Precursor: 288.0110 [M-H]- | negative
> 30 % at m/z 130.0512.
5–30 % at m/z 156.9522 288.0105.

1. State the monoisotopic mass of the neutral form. 289.0176
2. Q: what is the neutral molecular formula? C11H12ClNO4S
3. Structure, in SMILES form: O=C(O)C1CN(C(=O)Cc2ccc(Cl)s2)CCO1
4. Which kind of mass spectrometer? Bruker timsTOF Pro 2
5. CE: 20 eV
